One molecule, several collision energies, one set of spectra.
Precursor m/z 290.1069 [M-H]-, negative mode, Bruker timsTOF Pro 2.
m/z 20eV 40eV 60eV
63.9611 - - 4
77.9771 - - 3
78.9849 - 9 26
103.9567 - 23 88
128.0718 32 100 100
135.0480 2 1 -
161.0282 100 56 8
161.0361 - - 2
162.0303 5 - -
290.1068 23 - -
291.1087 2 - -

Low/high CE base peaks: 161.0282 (C6H9O3S-) / 128.0718 (C6H10NO2-).
1. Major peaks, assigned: 161.0282 C6H9O3S-, 128.0718 C6H10NO2-, 103.9567 C2O3S-, 78.9849 CH3O2S-
2. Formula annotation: C12H21NO5S
3. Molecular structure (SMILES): CC(C)CS(=O)(=O)CC(=O)N1CCC(C)(C(=O)O)C1
